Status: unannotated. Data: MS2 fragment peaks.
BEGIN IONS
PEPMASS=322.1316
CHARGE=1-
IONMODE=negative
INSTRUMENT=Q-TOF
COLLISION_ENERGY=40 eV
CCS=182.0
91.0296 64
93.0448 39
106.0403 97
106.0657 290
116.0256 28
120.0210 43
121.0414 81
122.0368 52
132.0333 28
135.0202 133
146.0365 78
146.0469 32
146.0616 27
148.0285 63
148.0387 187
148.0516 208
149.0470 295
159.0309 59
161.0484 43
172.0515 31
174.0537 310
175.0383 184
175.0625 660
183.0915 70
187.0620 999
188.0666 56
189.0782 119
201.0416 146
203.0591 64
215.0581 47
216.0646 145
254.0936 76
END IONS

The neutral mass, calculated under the [M-H]- assumption, is 322.1316 + 1.0073 = 323.1389 Da.
Of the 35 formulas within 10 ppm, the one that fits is C17H17N5O2 (+2.0 ppm, RDBE 12).
Diagnostic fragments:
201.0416 C9H5N4O2-, loss of C8H11N
187.0620 C9H7N4O-, loss of C8H9NO
175.0625 C8H7N4O-, loss of C9H9NO
175.0383 C8H5N3O2-, loss of C9H11N2
149.0470 C6H5N4O-, loss of C11H11NO
148.0516 C7H6N3O-, loss of C10H10N2O
106.0657 C7H8N-, loss of C10H8N4O2
Thus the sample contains 3-({3-methyl-[1,2]oxazolo[5,4-d]pyrimidin-4-yl}amino)-1-(4-methylphenyl)pyrrolidin-2-one (C17H17N5O2), drawn as N1(c2ccc(C)cc2)CCC(Nc2ncnc3onc(C)c23)C1=O.
